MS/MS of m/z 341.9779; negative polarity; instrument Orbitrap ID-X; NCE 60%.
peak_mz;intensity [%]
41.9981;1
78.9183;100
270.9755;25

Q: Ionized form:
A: [M-H]-
Q: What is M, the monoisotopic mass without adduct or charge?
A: 342.9844
Q: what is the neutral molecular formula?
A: C16H10BrNO3
Q: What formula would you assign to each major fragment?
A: 270.9755 C14H8BrO-; 78.9183 Br-
Q: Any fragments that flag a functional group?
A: 78.9183 = bromide
Q: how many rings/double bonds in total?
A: 12
Q: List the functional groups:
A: imide, benzene ring, aryl bromide
Q: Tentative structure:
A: O=C1NC(=O)C(c2ccc(-c3ccc(Br)cc3)cc2)=C1O
